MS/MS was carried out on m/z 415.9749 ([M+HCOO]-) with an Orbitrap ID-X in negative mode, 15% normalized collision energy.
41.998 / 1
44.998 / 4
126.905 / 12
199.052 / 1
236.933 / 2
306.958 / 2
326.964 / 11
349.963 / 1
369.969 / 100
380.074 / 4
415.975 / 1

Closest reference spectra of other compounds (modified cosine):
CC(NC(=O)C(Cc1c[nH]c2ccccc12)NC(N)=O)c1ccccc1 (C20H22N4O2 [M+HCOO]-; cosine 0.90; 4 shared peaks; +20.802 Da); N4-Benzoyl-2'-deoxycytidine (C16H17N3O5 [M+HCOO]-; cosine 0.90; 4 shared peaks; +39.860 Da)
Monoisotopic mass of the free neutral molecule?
370.9778
What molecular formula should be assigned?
C9H11FIN3O4
Looking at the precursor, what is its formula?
C10H12FIN3O6-
Neutral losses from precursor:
CH2O2 (formic acid from the adduct) to 369.969
Which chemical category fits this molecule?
Pyrimidine nucleosides / Pyrimidine 2-deoxyribonucleosides
Predicted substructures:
alcohol, pyrimidine
Proper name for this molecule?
Fiacitabine
Structure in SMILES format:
Nc1nc(=O)n(C2OC(CO)C(O)C2F)cc1I
